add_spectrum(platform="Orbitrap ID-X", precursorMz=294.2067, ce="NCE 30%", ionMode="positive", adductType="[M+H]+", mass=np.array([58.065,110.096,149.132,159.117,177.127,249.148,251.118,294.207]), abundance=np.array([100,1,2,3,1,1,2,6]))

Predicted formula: C17H27NO3. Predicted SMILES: C12OC(=O)C(CN(C)C)C1CCC(C)=CCCC1(C)OC21. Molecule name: DMAPT.
